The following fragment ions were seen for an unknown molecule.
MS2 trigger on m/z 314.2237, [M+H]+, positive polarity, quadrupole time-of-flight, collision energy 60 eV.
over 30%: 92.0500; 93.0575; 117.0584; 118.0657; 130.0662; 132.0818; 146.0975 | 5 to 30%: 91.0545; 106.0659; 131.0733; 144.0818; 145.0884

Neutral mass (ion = [M+H]+): 314.2237 - 1.0073 = 313.2164 Da.
Only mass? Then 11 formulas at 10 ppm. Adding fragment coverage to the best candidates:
C16H28FN3O2 -0.4 ppm, 35%
C17H32NO2P -2.1 ppm, 35%
C19H27N3O +3.2 ppm, 98%
C16H31N3OS -7.5 ppm, 35%
C12H24FN9 +8.2 ppm, 81%
The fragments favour C19H27N3O (+3.2 ppm; RDBE 8).
Assign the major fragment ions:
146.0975 C10H12N+, loss of C9H16N2O
132.0818 C9H10N+, loss of C10H18N2O
130.0662 C9H8N+, loss of C10H20N2O
117.0584 C8H7N+, loss of C11H21N2O
92.0500 C6H6N+, loss of C13H22N2O
Pieces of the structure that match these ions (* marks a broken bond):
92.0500 *Cc1cccnc1
The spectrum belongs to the C19H27N3O compound C1CN(C(=O)NC2CC2C2CCC2)CCC1Cc1cccnc1.
